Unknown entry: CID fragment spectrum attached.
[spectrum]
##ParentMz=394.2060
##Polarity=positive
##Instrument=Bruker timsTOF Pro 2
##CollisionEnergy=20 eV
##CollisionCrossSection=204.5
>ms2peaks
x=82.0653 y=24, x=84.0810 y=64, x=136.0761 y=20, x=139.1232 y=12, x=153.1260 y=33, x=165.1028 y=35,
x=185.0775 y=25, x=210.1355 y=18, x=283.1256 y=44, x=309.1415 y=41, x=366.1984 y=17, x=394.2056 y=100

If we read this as [M+H]+, the neutral should be 394.2060 - 1.0073 = 393.1987 Da.
Taking C19H25F2N5O2 from the 64 candidates at 10 ppm (+2.8 ppm error, RDBE 9).
MS2 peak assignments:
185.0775 C10H11F2O+, loss of C9H15N5O
84.0810 C5H10N+, loss of C14H16F2N4O2; tetrahydropyridinium (piperidine type)
82.0653 C5H8N+, loss of C14H18F2N4O2
Top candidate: N-{1-[2-(difluoromethoxy)phenyl]propyl}-5-methyl-1-(piperidin-4-yl)-1H-1,2,3-triazole-4-carboxamide, C19H25F2N5O2, SMILES c1(C)c(C(=O)NC(CC)c2ccccc2OC(F)F)nnn1C1CCNCC1
